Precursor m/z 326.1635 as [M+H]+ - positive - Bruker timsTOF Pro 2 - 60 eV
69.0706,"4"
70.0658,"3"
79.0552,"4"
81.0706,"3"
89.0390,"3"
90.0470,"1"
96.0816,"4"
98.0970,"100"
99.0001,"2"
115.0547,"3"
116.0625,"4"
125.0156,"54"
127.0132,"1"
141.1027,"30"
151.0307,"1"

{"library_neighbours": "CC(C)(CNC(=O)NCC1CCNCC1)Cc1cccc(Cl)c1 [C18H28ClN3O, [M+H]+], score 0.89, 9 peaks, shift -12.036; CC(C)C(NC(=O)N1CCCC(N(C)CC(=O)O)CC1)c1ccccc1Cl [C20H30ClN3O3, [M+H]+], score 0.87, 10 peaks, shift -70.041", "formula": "C16H24ClN3O2", "fragments": "141.1027 C7H13N2O+; 125.0156 C7H6Cl+; 116.0625 C9H8+; 98.0970 C6H12N+; 96.0816 C6H10N+; 89.0390 C7H5+; 79.0552 C6H7+; 69.0706 C5H9+", "smiles": "O=C(NCC(O)Cc1cccc(Cl)c1)NCC1CCNCC1"}
